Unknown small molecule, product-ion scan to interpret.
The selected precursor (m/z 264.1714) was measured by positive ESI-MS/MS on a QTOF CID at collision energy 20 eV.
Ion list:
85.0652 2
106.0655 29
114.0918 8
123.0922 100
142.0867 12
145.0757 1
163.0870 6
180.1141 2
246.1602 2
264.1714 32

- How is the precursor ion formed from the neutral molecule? [M+H]+
- Determine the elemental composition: C14H21N3O2
- Inferred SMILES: CC(NC(=O)CNC(=O)C(C)(C)C)c1ccccn1
